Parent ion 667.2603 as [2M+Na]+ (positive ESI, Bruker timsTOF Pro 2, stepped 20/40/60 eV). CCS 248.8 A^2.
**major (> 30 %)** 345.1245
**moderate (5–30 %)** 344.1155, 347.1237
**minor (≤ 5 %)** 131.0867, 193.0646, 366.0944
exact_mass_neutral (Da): 322.1351. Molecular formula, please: C16H22N2O3S. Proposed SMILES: c1cccc2c1CCCC2NC(=O)C1CCCN1S(C)(=O)=O. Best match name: 1-methanesulfonyl-N-(1,2,3,4-tetrahydronaphthalen-1-yl)pyrrolidine-2-carboxamide.
